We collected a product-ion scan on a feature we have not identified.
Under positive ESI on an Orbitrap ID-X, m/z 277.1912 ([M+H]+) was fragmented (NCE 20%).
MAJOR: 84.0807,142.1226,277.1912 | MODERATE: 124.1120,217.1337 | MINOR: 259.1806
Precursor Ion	C16H25N2O2+
Fragments	259.1806 C16H23N2O+, 217.1337 C13H17N2O+, 142.1226 C8H16NO+, 124.1120 C8H14N+, 84.0807 C5H10N+
Neutral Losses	H2O (water) to 259.1806
Formula	C16H24N2O2
Rdbe	6
Groups	amide; alcohol; tertiary amine; benzene ring; pyrrolidine
Smiles	C1(CC(C)O)CCCN1CC(=O)Nc1ccccc1C
